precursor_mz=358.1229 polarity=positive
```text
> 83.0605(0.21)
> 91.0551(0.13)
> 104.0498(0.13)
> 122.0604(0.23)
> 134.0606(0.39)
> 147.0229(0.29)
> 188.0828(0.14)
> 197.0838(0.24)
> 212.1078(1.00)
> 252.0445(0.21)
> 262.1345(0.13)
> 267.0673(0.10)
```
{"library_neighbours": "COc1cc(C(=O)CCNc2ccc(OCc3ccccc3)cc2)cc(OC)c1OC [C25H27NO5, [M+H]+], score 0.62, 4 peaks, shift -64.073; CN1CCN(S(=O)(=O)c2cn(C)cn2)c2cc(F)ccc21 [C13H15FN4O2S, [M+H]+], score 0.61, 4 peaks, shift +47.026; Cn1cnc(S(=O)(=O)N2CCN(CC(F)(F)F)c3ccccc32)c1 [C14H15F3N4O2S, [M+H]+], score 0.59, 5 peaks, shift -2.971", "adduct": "[M+H]+", "formula": "C18H19N3O3S", "fragments": "267.0673 C11H13N3O3S+; 212.1078 C14H14NO+; 197.0838 C13H11NO+; 134.0606 C8H8NO+; 122.0604 C7H8NO+; 104.0498 C7H6N+; 91.0551 C7H7+; 83.0605 C4H7N2+", "smiles": "c1nn(C)cc1S(=O)(=O)N(Cc1ccccc1)c1ccc(OC)cc1", "instrument": "Bruker timsTOF Pro 2", "collision_energy": "40 eV", "ccs": "184.7"}
